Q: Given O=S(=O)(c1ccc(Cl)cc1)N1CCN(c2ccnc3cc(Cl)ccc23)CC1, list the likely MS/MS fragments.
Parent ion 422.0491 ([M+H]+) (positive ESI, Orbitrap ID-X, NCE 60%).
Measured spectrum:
strong (>30%): 191.0373 [C10H8ClN2+] 205.0530 [C11H10ClN2+] 246.0796 [C13H13ClN3+]
medium (5-30%): 203.0374 [C11H8ClN2+] 177.0343 192.0450 190.0293 217.0532 [C12H10ClN2+] 218.0608
weak (<5%): 219.0688 [C12H12ClN2+] 163.0186 164.0263 [C9H7ClN+] 170.0842 [C11H10N2+] 247.0874 156.0682 [C10H8N2+] 189.0216 [C10H6ClN2+] 190.0439 204.0453 188.0264 [C11H7ClN+] 169.0762 [C11H9N2+]
